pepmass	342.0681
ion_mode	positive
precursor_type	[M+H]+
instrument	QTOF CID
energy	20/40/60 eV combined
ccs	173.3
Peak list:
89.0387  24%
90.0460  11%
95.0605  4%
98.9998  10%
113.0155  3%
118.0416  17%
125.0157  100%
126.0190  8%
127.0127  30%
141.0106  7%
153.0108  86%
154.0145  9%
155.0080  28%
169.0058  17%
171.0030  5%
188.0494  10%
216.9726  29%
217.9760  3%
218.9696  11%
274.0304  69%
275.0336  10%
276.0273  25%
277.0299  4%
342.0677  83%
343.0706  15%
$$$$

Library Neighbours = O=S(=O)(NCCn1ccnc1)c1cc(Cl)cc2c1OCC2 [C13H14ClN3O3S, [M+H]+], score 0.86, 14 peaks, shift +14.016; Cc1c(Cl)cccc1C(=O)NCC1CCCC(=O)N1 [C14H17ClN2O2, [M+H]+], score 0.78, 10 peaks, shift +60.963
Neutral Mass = 341.0601
Formula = C14H16ClN3O3S
Precursor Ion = C14H17ClN3O3S+
Fragments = 274.0304 C11H13ClNO3S+, 216.9726 C8H6ClO3S+, 153.0108 C8H6ClO+, 125.0157 C7H6Cl+, 89.0387 C7H5+
Smiles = CN(CCn1cccn1)S(=O)(=O)c1cc(Cl)cc2c1OCC2
